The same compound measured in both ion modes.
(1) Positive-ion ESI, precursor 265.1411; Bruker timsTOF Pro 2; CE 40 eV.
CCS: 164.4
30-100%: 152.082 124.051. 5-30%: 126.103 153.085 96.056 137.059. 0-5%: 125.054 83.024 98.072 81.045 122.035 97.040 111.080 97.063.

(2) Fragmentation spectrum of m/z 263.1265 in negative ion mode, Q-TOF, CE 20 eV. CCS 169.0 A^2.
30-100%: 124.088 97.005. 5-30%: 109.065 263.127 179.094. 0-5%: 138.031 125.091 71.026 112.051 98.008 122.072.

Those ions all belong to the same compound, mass 264.1338 from 265.1411 as [M+H]+, 264.1338 from 263.1265 as [M-H]-.
Q: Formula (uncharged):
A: C11H16N6O2
Q: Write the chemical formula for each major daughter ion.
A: from the [M+H]+ precursor, 152.082 C7H10N3O+, 126.103 C6H12N3+, 124.051 C5H6N3O+, 96.056 C4H6N3+
Q: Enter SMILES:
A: CCc1cc(NC(=O)NCc2nc(C)no2)n(C)n1
Q: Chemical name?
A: 3-(3-ethyl-1-methyl-1H-pyrazol-5-yl)-1-[(3-methyl-1,2,4-oxadiazol-5-yl)methyl]urea
